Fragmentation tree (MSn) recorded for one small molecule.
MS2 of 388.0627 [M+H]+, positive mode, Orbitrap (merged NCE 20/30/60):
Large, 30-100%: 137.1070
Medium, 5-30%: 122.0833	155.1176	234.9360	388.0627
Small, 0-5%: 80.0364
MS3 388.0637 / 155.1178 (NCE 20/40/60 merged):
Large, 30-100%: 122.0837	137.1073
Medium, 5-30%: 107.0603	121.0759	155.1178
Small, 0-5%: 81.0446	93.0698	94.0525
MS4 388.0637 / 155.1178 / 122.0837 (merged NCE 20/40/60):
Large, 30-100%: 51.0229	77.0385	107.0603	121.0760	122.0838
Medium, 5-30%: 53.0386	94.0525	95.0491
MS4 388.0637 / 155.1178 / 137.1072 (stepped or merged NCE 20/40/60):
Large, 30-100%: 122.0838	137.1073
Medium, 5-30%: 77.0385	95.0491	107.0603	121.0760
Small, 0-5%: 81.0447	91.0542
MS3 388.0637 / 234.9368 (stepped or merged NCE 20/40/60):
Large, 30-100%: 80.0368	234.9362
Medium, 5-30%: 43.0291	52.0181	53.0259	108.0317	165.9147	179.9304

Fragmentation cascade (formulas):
C13H19IN5O+, minus C8H15N3 gives C5H4IN2O+
{"formula": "C13H18IN5O", "smiles": "CC(C)(C)c1cc(CNC(=O)c2c(I)cnn2C)[nH]n1"}
